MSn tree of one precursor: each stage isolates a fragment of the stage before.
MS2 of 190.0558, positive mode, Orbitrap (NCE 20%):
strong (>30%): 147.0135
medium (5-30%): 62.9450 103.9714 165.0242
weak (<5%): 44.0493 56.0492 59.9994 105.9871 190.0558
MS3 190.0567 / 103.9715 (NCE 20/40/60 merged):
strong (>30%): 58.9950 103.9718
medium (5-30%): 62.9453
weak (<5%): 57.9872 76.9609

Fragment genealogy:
C6H13N3PS+, minus C4H10N2 gives C2H3NPS+
- Name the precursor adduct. [M+H]+
- Composition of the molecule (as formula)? C6H12N3PS
- Assign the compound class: Organic acids and derivatives > Organic thiophosphoric acids and derivatives
- Can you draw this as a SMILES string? S=P(N1CC1)(N1CC1)N1CC1
- Library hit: thiotepa
